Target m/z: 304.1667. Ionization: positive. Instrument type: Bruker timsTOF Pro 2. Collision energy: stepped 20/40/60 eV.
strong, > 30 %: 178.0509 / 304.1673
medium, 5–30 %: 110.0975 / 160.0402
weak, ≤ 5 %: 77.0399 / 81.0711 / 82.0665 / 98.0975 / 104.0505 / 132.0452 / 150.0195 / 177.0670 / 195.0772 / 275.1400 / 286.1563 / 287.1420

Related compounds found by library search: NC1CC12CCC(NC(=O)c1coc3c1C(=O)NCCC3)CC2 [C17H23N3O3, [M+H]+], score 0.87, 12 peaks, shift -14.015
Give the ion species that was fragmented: [M+H]+
What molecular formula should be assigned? C16H21N3O3
Major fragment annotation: 178.0509 C9H8NO3+; 177.0670 C9H9N2O2+; 160.0402 C9H6NO2+; 110.0975 C7H12N+; 98.0975 C6H12N+
Write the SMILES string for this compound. O=C(NC1CCNC12CCC2)c1coc2c1C(=O)NCCC2
